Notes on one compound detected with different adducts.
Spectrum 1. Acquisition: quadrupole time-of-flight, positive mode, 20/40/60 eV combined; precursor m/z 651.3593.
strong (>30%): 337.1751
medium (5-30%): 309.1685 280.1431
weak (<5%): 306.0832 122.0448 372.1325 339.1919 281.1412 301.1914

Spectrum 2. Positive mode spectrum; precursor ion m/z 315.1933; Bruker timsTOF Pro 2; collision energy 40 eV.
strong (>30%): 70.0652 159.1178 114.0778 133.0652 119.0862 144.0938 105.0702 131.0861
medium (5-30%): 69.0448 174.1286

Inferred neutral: 314.1850 from 651.3593 as [2M+Na]+; 314.1860 from 315.1933 as [M+H]+
FORMULA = C16H22N6O
FRAGMENTS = from the [M+H]+ precursor, 159.1178 C12H15+; 144.0938 C11H12+; 119.0862 C9H11+; 114.0778 C3H8N5+; 70.0652 C4H8N+
SMILES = Cc1cccc(C)c1C1CCCN1C(=O)NCc1nnn(C)n1
